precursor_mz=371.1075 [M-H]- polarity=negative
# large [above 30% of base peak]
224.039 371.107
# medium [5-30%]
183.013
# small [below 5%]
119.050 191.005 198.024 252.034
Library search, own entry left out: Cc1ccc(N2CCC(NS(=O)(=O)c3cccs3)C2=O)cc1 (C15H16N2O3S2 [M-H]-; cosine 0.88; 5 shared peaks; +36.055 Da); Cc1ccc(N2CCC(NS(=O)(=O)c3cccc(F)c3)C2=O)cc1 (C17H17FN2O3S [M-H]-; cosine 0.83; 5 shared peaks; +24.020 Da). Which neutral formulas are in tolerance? C19H20N2O4S (+1.1 ppm), C18H22ClFO5 (+2.1 ppm), C11H20Cl2F2N8 (-2.2 ppm), C16H24ClF3O2S (+2.7 ppm), C16H19ClF2N4O2 (-4.5 ppm); 126 CHNOPSFCl formulas within 10 ppm. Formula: C19H20N2O4S. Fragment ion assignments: 252.034 C11H10NO4S-; 224.039 C10H10NO3S-; 183.013 C8H7O3S-; 119.050 C8H7O-. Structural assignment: Cc1ccc(N2CCC(NS(=O)(=O)c3ccc4c(c3)CCO4)C2=O)cc1. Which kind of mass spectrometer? Bruker timsTOF Pro 2. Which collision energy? stepped 20/40/60 eV. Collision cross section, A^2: 264.0.
